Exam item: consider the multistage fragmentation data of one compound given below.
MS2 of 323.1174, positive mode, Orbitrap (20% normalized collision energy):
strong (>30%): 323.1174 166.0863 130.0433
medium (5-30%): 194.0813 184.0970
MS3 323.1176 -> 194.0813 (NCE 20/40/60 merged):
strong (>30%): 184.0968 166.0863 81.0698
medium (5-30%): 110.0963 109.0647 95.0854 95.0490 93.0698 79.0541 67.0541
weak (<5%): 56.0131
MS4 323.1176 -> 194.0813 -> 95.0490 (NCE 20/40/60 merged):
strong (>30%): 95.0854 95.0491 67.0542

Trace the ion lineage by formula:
C14H19N4O3S+ -(C4H7N3S)-> C10H12NO3+ -(C4H5NO2)-> C6H7O+
{"adduct": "[M+H]+", "formula": "C14H18N4O3S", "smiles": "CCc1nnc(NC(=O)CN2C(=O)C3CCCCC3C2=O)s1"}
